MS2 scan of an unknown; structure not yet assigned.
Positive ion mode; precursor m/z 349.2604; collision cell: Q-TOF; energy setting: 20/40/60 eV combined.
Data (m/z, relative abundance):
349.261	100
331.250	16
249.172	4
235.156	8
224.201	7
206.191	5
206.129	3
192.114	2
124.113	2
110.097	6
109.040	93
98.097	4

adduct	[M+H]+
formula	C19H32N4O2
smiles	Cn1cc(C(=O)NCC2CCN(CC(O)C3CCCCC3)CC2)cn1
name	N-{[1-(2-cyclohexyl-2-hydroxyethyl)piperidin-4-yl]methyl}-1-methyl-1H-pyrazole-4-carboxamide
